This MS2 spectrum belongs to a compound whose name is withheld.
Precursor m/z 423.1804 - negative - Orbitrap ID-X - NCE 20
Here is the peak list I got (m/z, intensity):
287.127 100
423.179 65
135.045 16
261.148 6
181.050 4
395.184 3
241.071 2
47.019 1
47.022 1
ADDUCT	[M-H]-
FORMULA	C25H28O6
NAME	Nymphaeol a
SMILES	CC(C)=CCCC(C)=CCc1c(O)cc2c(c1O)C(=O)CC(c1ccc(O)c(O)c1)O2
